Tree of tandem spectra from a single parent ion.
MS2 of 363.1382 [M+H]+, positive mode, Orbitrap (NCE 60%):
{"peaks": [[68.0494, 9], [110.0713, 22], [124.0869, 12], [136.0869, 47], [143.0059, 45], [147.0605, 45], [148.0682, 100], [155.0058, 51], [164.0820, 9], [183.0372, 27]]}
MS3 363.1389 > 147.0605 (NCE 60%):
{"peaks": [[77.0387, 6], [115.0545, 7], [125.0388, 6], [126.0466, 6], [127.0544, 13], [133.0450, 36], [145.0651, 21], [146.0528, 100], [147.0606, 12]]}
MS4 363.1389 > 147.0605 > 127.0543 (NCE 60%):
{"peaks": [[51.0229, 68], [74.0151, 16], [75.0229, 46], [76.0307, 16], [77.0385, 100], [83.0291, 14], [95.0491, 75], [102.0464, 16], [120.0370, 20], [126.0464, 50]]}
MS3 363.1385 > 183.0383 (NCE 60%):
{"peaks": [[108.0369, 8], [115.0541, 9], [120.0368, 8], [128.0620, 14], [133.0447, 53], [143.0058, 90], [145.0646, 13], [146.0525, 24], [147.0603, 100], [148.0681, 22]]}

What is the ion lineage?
C18H21ClFN4O+ -(C8H13ClN4O)-> C10H8F+ -(FH)-> C10H7+
C18H21ClFN4O+ -(C8H12N4O)-> C10H9ClF+
Formula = C18H20ClFN4O
Smiles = Cc1nnc2n1CC(C(=O)NCC1(c3ccc(F)cc3Cl)CC1)CC2
